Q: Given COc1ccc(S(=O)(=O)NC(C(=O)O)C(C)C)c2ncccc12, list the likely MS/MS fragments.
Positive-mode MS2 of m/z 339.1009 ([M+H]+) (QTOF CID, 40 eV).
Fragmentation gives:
# MAJOR (30-100%)
158.0607; 174.0557
# MODERATE (5-30%)
143.0372; 146.0607; 206.0274; 222.0225
# MINOR (0-5%)
128.0502; 240.0333; 293.0966
CCS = 171.3
